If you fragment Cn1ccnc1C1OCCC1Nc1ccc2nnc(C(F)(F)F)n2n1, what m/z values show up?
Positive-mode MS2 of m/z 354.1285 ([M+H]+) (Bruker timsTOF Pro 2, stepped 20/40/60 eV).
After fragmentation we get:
354.129 | 1000 = C14H15F3N7O+ / 336.119 | 244 = C14H13F3N7+ / 324.119 | 70 = C13H13F3N7+ / 151.087 | 169 = C8H11N2O+ / 123.092 | 144 = C7H11N2+ / 123.056 | 62 = C6H7N2O+ / 121.077 | 49 / 95.061 | 40 = C5H7N2+
CCS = 173.8
